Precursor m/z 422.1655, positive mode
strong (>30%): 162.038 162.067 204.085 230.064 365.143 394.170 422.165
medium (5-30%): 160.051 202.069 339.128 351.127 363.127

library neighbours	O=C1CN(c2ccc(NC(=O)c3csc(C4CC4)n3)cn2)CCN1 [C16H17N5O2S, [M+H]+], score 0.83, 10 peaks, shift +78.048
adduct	[M+H]+
formula	C22H23N5O2S
fragments	394.170 C21H24N5OS+, 365.143 C20H21N4OS+, 363.127 C20H19N4OS+, 230.064 C13H12NOS+, 204.085 C12H14NS+, 202.069 C12H12NS+, 162.067 C8H8N3O+, 162.038 C9H8NS+
smiles	CC(C)c1ccc(-c2nc(C(=O)Nc3ccc(N4CCNC(=O)C4)nc3)cs2)cc1
name	N-[6-(3-oxopiperazin-1-yl)pyridin-3-yl]-2-[4-(propan-2-yl)phenyl]-1,3-thiazole-4-carboxamide
instrument	Bruker timsTOF Pro 2
collision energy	20/40/60 eV combined
ccs	221.2
